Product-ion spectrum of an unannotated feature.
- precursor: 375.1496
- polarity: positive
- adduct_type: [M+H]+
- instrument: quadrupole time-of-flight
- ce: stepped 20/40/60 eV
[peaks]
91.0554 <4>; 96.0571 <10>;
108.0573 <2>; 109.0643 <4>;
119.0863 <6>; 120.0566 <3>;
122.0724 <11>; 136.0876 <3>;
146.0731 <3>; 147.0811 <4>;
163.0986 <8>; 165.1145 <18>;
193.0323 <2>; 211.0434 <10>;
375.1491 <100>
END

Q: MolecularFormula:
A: C18H22N4O3S
Q: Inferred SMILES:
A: CC1(C)Cc2cccc(S(=O)(=O)N3CCN(c4cnccn4)CC3)c2O1
